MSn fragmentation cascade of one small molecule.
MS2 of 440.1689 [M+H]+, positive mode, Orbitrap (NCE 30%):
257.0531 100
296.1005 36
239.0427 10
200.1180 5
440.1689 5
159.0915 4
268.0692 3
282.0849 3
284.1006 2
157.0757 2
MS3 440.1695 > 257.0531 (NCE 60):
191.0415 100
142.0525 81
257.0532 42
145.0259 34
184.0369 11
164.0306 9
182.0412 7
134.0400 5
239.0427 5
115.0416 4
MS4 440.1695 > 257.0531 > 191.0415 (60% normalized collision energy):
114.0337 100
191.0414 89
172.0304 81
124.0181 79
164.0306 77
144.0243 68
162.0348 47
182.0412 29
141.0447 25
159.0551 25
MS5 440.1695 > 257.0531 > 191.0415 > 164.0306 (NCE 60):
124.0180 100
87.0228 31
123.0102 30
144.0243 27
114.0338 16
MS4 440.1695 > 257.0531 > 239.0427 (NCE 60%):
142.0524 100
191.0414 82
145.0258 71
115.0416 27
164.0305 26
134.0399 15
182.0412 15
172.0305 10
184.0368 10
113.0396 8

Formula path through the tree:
C23H21F3N5O+ -(C9H14FN3)-> C14H7F2N2O+ -(C4H2O)-> C10H5F2N2+ -(CHN)-> C9H4F2N+
C23H21F3N5O+ -(C9H14FN3)-> C14H7F2N2O+ -(H2O)-> C14H5F2N2+
{"formula": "C23H20F3N5O", "smiles": "N#Cc1ccc(N2CCCN(C(=O)c3ccn(-c4cccc(C(F)(F)F)c4)n3)CC2)cc1"}
